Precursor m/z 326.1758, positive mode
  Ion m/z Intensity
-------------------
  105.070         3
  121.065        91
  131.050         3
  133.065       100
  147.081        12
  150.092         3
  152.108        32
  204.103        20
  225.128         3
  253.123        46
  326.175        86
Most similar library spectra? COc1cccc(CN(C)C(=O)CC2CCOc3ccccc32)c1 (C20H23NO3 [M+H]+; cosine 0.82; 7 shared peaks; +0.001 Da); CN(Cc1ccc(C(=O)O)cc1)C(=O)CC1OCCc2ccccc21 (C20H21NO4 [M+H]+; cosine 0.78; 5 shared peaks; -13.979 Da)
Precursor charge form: [M+H]+
neutral_monoisotopic_mass: 325.1678
Formula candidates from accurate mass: C13H29ClN3O2P (-0.2 ppm), C15H26F3NOS (-0.6 ppm), C20H23NO3 (+2.2 ppm), C12H27N3O5S (+4.2 ppm), C15H24ClN5O (+4.9 ppm); 29 CHNOPSFCl formulas within 10 ppm
Identify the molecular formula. C20H23NO3
What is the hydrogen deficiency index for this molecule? 10
Resolved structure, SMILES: c1ccc(CN(C)C(=O)CC2OCCc3ccccc32)cc1OC
Which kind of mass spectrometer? Bruker timsTOF Pro 2
Collision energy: 20 eV
CCS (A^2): 174.8
